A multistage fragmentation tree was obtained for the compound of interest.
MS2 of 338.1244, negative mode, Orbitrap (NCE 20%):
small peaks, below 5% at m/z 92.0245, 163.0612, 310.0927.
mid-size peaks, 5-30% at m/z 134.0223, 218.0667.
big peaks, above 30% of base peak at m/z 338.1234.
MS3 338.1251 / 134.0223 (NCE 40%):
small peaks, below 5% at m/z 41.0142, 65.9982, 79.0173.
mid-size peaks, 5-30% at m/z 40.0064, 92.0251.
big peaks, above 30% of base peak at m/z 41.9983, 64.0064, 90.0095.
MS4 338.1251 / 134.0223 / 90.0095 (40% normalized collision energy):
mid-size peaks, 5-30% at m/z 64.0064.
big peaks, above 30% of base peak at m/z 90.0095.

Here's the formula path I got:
C17H16N5O3-, minus C12H14NO2 gives C5H2N4O-, minus CH2NO gives C4N3-
ADDUCT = [M-H]-
FORMULA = C17H17N5O3
SMILES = CCOc1nccn2c(CNC(=O)c3ccc(C(C)=O)cc3)nnc12
